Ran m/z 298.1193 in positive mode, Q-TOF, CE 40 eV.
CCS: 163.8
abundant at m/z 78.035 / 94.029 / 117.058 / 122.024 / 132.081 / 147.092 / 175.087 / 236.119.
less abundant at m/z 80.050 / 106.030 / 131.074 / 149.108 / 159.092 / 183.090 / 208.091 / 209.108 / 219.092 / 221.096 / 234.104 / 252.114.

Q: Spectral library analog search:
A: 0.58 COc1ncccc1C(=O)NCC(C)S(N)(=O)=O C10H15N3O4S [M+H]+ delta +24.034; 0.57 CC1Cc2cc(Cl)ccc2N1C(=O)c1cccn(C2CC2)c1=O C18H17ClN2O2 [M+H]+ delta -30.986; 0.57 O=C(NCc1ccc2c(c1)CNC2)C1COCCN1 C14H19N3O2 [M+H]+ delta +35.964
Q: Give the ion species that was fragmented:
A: [M+H]+
Q: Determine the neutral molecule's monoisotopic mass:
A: 297.1113
Q: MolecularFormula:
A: C16H15N3O3
Q: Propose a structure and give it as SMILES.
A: c1(NC(=O)c2cccc(C(=O)O)n2)nccc(C)c1C1CC1
